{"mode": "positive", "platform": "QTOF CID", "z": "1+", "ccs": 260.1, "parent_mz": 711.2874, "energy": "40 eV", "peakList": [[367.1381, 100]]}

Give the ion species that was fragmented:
[2M+Na]+
Give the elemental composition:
C17H20N4O4
Assign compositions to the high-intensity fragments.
367.1381 C17H20N4NaO4+
